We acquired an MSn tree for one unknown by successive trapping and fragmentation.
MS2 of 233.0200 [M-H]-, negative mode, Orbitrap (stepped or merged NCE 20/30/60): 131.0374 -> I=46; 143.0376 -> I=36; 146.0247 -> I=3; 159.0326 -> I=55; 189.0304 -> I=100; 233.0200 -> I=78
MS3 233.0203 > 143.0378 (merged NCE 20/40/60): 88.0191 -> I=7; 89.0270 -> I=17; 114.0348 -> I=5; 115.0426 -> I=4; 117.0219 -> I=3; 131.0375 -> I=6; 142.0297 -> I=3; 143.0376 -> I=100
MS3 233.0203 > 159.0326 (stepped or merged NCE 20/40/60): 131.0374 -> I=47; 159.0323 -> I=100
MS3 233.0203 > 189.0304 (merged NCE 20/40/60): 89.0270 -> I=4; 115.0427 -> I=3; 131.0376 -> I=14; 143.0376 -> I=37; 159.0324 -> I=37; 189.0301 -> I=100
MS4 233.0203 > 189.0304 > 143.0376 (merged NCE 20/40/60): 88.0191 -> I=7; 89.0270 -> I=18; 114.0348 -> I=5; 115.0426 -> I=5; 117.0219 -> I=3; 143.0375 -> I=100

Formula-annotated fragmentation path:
C10H5N2O5- -(CNO4)-> C9H5NO-
C10H5N2O5- -(CNO3)-> C9H5NO2-
C10H5N2O5- -(CO2)-> C9H5N2O3- -(NO2)-> C9H5NO-
{"formula": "C10H6N2O5", "class": "Organoheterocyclic compounds > Quinolines and derivatives > Quinoline carboxylic acids", "smiles": "O=C(O)c1c[nH]c2c([N+](=O)[O-])cccc2c1=O"}
